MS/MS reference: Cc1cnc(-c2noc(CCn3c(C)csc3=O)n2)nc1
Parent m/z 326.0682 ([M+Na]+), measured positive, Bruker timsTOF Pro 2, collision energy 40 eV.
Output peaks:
+++ (above 30% of base peak): m/z 116.017 153.059
++ (5-30%): m/z 128.015
+ (below 5%): m/z 85.968 88.089 130.045
